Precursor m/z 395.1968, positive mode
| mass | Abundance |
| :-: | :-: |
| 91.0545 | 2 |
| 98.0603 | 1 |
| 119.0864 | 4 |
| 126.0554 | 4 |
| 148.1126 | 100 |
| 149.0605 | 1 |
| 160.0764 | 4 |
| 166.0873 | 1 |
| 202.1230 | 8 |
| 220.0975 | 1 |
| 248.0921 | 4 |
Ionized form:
[M+H]+
Mass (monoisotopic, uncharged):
394.1893
Which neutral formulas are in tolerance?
C23H26N2O4 (+0.7 ppm), C11H29F2N6O5P (-2.5 ppm), C12H27F4N6O2P (+6.6 ppm); 90 CHNOPSFCl formulas within 10 ppm
MolecularFormula:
C23H26N2O4
Fragmentation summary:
248.0921 C13H14NO4+, 202.1230 C13H16NO+, 148.1126 C10H14N+, 126.0554 C6H8NO2+, 119.0864 C9H11+
Structure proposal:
Cc1cc(C)c(N2CC(C(=O)N3CCOc4cc(O)ccc4C3)CC2=O)c(C)c1
Which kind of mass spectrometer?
Bruker timsTOF Pro 2
Which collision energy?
40 eV
CCS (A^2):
193.2
